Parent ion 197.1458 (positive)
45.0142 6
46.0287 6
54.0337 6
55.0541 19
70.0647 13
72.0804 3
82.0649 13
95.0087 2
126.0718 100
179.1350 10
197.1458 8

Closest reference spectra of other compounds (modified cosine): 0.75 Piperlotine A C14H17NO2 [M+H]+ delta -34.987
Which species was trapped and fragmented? [M+H-H2O]+
Neutral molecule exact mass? 214.1489
Deduce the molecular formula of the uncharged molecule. C9H19BN2O3
Neutral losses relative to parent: H2O (water) to 179.1350
Diagnostic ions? 72.0804 = valine immonium, 70.0647 = pyrrolinium (proline/pyrrolidine immonium)
Ring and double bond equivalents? 2
What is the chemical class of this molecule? Amino acids, peptides, and analogues
Give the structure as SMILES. CC(C)C(N)C(=O)N1CCCC1B(O)O
What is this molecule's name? Talabostat
MS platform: Orbitrap ID-X, MSn scans merged into one pseudo-MS2
Energy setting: stepped or merged NCE 20/30/40/60
